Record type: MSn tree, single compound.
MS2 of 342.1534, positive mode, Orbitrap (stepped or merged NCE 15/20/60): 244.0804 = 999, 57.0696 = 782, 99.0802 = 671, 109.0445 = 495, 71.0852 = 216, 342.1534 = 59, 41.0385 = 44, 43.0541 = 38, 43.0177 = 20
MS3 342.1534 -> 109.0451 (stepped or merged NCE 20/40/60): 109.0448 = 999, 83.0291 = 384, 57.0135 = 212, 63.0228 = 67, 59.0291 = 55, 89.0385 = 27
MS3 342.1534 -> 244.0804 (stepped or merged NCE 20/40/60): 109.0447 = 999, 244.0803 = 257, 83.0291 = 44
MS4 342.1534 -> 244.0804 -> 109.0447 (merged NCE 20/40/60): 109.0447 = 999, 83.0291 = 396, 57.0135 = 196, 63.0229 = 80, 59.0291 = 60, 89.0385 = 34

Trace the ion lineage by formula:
C17H25FNO3S+ -(C10H19NO3S)-> C7H6F+
C17H25FNO3S+ -(C6H10O)-> C11H15FNO2S+ -(C4H9NO2S)-> C7H6F+
- Note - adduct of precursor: [M+H]+
- Molecular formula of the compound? C17H24FNO3S
- Suggested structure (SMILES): CC(C)(C)CC(=O)N(Cc1ccccc1F)C1CCS(=O)(=O)C1
